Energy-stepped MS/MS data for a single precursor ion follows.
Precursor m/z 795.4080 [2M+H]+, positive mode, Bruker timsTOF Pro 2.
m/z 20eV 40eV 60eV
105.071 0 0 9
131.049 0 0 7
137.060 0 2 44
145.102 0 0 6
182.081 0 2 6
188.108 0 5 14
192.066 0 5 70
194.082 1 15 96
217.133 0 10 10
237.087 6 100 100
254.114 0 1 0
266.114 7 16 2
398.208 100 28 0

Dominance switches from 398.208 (C22H28N3O4+) to 237.087 (C11H13N2O4+) across the collision energy range.
1. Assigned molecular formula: C22H27N3O4
2. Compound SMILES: COc1cc(CNC(=O)N2CC(C)(C)C2c2ccccc2)ccc1OCC(N)=O
